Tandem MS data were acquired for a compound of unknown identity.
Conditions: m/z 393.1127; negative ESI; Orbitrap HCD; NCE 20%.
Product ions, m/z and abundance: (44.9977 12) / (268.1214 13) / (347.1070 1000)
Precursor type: [M+HCOO]-. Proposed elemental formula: C17H20N2O4S. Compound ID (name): N-methyl-4-[3-(2-methylphenyl)pyrrolidine-1-carbonyl]furan-2-sulfonamide. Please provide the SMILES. CNS(=O)(=O)c1cc(C(=O)N2CCC(c3ccccc3C)C2)co1.
